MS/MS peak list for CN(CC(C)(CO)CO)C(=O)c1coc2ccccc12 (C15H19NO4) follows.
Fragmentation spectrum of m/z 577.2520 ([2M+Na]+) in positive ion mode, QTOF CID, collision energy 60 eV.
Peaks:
DOMINANT [> 30 %] at m/z 300.1211.
INTERMEDIATE [5–30 %] at m/z 145.0310.
MINOR [≤ 5 %] at m/z 131.0469.
